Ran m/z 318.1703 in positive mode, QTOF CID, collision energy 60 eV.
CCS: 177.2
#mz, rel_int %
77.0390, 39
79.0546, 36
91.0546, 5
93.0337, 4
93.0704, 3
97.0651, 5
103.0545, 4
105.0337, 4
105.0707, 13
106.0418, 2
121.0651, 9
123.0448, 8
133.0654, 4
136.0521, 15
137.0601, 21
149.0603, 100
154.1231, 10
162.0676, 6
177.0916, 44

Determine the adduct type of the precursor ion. [M+H]+
Do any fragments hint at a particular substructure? 77.0390 = phenyl
What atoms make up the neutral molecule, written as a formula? C18H23NO4
DBE: 8
Annotated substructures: amide; benzene ring
SMILES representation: CC(C)(C(=O)NC1CC2CCC1O2)c1ccc2c(c1)OCCO2
